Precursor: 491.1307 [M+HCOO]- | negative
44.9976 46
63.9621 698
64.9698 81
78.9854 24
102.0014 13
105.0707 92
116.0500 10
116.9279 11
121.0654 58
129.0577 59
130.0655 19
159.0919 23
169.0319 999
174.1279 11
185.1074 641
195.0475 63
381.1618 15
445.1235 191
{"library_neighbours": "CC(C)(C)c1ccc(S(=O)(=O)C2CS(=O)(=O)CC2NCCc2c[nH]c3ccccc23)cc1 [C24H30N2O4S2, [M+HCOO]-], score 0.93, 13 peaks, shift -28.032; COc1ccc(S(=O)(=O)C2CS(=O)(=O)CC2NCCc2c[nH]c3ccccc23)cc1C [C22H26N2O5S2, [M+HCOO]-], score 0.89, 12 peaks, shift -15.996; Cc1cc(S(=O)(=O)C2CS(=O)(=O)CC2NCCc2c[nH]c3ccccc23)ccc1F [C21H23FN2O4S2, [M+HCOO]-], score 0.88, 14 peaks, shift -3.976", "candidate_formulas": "C22H26N2O4S2 (-2.0 ppm), C19H25Cl2F5N2 (+2.2 ppm), C15H32ClN4O3PS2 (-3.8 ppm); 147 CHNOPSFCl formulas within 5 ppm", "formula": "C22H26N2O4S2", "fragments": "445.1235 C22H25N2O4S2-, 185.1074 C12H13N2-, 169.0319 C8H9O2S-, 105.0707 C8H9-, 63.9621 O2S-", "neutral_losses": "CH2O2 (formic acid from the adduct) to 445.1235", "smiles": "CCc1ccc(S(=O)(=O)C2CS(=O)(=O)CC2NCCc2c[nH]c3ccccc23)cc1", "instrument": "Orbitrap ID-X, MSn scans merged into one pseudo-MS2", "collision_energy": "merged NCE 15/20/40/60"}
